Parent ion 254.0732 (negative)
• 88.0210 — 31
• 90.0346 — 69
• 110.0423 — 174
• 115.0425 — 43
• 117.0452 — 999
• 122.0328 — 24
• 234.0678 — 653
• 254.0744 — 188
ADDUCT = [M-H]-
CANDIDATE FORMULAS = C14H10FN3O (-1.2 ppm), C7H7F2N9 (+4.8 ppm), C9H19ClNO3P (+5.4 ppm), C12H15FNO2P (-7.7 ppm), C13H15ClFNO (-8.4 ppm); 19 CHNOPSFCl formulas within 10 ppm
FORMULA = C14H10FN3O
NEUTRAL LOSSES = FH (hydrogen fluoride) to 234.0678
SMILES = O=C(Nc1ccccc1F)c1cnn2ccccc12
INSTRUMENT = Bruker timsTOF Pro 2
COLLISION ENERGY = stepped 20/40/60 eV
CCS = 155.1
